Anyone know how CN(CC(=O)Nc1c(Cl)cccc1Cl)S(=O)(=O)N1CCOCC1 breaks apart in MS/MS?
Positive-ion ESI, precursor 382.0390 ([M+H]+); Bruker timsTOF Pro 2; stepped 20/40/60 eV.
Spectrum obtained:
#Peak m/z	Abund
294.971	367
193.065	999
167.038	183
159.972	635
108.012	166
84.044	447
